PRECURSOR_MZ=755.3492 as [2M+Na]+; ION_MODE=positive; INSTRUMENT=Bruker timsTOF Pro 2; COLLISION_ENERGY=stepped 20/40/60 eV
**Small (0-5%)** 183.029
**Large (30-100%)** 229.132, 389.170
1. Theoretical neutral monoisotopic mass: 366.1804
2. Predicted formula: C19H22N6O2
3. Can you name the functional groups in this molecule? methoxy; aniline nitrogen; urea; benzene ring; pyridine; piperidine
4. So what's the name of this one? 1-[1-(3-methoxyphenyl)piperidin-3-yl]-3-{[1,2,4]triazolo[1,5-a]pyridin-2-yl}urea
5. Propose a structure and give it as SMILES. COc1cccc(N2CCCC(NC(=O)Nc3nc4ccccn4n3)C2)c1
